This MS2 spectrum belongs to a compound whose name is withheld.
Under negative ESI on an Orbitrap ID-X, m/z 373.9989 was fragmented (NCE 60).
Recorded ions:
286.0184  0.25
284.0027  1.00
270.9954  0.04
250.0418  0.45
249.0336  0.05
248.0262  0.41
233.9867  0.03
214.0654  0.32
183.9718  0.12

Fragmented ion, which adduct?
[M-H]-
What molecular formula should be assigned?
C18H11Cl2NO4
Detected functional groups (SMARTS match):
carboxylic acid, benzene ring, indole, aryl chloride
Give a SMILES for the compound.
O=C(O)C(=Cc1c(C(=O)O)[nH]c2cc(Cl)cc(Cl)c12)c1ccccc1
